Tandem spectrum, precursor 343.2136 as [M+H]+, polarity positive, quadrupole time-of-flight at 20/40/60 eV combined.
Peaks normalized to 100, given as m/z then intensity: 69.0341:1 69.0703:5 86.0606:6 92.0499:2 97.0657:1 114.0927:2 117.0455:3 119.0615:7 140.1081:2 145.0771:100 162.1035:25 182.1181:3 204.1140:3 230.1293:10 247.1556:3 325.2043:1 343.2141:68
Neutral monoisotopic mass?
342.2056
Which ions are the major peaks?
230.1293 C13H16N3O+; 204.1140 C11H14N3O+; 162.1035 C9H12N3+; 145.0771 C9H9N2+; 119.0615 C7H7N2+; 117.0455 C7H5N2+; 86.0606 C4H8NO+; 69.0703 C5H9+
What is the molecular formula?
C19H26N4O2
2D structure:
Cc1cccc2nc(CNC(=O)CC(C)NC(=O)C3CCCC3)cn12
